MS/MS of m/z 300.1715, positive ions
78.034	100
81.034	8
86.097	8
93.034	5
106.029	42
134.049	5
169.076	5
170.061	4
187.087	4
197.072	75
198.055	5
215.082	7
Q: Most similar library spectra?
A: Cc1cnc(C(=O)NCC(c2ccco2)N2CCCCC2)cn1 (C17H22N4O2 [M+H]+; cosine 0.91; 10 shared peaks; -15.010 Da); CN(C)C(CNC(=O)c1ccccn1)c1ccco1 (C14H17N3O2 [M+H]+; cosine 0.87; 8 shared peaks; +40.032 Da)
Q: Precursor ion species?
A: [M+H]+
Q: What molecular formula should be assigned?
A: C17H21N3O2
Q: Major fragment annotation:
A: 197.072 C12H9N2O+; 106.029 C6H4NO+; 86.097 C5H12N+; 81.034 C5H5O+; 78.034 C5H4N+
Q: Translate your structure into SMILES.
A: O=C(NCC(c1ccco1)N1CCCCC1)c1ccccn1
Q: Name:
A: N-[2-(furan-2-yl)-2-(piperidin-1-yl)ethyl]pyridine-2-carboxamide
Q: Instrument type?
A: Bruker timsTOF Pro 2
Q: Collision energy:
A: 40 eV
Q: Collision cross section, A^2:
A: 168.8
